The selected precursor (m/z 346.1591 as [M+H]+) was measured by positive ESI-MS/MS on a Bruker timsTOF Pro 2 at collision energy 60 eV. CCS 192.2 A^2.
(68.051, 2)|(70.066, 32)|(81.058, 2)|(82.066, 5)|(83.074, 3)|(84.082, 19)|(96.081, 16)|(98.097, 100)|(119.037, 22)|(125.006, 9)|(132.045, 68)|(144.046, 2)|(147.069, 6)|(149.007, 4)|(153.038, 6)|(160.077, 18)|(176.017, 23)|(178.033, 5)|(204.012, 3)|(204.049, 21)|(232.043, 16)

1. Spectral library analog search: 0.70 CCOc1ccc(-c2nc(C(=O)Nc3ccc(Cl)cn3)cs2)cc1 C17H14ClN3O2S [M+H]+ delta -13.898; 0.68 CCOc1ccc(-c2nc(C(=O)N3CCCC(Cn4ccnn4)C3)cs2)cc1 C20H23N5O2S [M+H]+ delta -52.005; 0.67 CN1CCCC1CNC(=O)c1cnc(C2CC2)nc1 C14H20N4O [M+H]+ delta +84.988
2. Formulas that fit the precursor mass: C18H23N3O2S (+2.1 ppm), C16H25FNO4P (+3.8 ppm), C10H27N5O4S2 (+4.0 ppm); 59 CHNOPSFCl formulas within 10 ppm
3. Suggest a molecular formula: C18H23N3O2S
4. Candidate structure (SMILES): CCOc1ccc(-c2nc(C(=O)NCC3CCCN3C)cs2)cc1
5. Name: 2-(4-ethoxyphenyl)-N-[(1-methylpyrrolidin-2-yl)methyl]-1,3-thiazole-4-carboxamide
